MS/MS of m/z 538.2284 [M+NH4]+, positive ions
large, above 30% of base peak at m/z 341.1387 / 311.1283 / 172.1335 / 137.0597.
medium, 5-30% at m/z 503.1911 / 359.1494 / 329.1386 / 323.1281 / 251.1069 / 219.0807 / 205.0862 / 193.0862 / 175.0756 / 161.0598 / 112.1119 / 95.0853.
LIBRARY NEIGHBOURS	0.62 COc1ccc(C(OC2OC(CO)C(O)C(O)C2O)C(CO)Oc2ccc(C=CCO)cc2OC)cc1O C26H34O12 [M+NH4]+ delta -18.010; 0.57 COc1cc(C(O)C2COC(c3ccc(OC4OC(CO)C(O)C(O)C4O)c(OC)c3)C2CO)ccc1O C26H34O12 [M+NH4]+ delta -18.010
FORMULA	C26H32O11
RDBE	11
CLASS	Phenylpropanoids and polyketides > 2-arylbenzofuran flavonoids
SMILES	COc1cc(C2Oc3c(OC)cc(C=CCO)cc3C2CO)ccc1OC1OC(CO)C(O)C(O)C1O
NAME	Dehydrodiconiferyl alcohol 4-O-beta-D-glucopyranoside
REPORTED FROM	Pedicularis torta, Pedicularis longiflora
INSTRUMENT	Orbitrap ID-X
COLLISION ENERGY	stepped or merged NCE 15/20/60
